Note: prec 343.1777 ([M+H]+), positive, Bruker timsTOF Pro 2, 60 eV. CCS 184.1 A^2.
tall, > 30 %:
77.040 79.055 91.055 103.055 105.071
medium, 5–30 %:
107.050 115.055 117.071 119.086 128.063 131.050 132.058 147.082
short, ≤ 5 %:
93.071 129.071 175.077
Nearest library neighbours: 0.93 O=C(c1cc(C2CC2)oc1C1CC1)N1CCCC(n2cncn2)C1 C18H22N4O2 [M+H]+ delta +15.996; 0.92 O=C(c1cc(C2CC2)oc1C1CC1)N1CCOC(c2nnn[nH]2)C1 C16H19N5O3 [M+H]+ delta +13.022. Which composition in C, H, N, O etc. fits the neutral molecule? C18H22N4O3. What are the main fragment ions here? 105.071 C8H9+, 91.055 C7H7+, 79.055 C6H7+. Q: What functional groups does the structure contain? amide, morpholine, furan. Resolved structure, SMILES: Cn1cnnc1C1CN(C(=O)c2cc(C3CC3)oc2C2CC2)CCO1.
